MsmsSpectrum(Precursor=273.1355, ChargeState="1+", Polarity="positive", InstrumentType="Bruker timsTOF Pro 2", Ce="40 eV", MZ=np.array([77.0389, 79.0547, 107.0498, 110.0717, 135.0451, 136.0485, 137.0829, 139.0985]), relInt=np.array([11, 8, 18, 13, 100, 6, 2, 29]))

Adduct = [M+H]+
Formula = C14H16N4O2
Smiles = Cc1cc(C(=O)N2CCC(c3nnc[nH]3)C2)ccc1O
